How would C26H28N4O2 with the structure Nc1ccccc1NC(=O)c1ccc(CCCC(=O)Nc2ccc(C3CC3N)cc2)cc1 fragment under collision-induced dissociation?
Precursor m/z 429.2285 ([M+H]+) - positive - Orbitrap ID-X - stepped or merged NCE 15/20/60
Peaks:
(91.054; 99) C7H7+
(106.065; 438) C7H8N+
(130.065; 115) C9H8N+
(131.049; 999) C9H7O+
(132.081; 190) C9H10N+
(146.060; 97) C9H8NO+
(147.092; 149) C9H11N2+
(173.060; 84) C11H9O2+
(321.161; 87) C20H21N2O2+
(322.145; 101) C23H18N2+
(394.193; 87) C26H24N3O+
(412.204; 174) C26H26N3O2+
